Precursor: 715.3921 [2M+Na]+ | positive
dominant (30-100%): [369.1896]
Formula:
C18H26N4O3
Note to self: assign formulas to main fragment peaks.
369.1896 C18H26N4NaO3+
MS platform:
Bruker timsTOF Pro 2
Collision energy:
20/40/60 eV combined
CCS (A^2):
268.6
